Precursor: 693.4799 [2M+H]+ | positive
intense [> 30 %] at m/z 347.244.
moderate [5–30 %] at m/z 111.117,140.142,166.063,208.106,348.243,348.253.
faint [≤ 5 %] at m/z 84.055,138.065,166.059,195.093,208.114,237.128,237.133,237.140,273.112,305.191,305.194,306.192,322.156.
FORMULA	C19H30N4O2
SMILES	CC1CCCC(N2CC(C(=O)Nc3ccnn3C(C)C)CC2=O)C1C
INSTRUMENT	Bruker timsTOF Pro 2
COLLISION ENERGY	20/40/60 eV combined
CCS	274.3
